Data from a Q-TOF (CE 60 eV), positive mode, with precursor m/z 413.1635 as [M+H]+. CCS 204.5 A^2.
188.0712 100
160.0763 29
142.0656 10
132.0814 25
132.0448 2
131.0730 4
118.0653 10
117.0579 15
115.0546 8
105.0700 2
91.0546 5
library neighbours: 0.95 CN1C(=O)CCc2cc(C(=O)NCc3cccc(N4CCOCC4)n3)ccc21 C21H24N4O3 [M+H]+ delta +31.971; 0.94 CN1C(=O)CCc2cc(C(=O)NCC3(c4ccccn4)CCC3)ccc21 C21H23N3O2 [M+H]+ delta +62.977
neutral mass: 412.1554
formula: C23H25ClN2O3
fragments: 188.0712 C11H10NO2+, 160.0763 C10H10NO+, 132.0814 C9H10N+
diagnostic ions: 91.0546 = benzyl/tropylium
smiles: CN1C(=O)CCc2cc(C(=O)NCC3(c4ccc(Cl)cc4)CCOCC3)ccc21
name: N-{[4-(4-chlorophenyl)oxan-4-yl]methyl}-1-methyl-2-oxo-1,2,3,4-tetrahydroquinoline-6-carboxamide
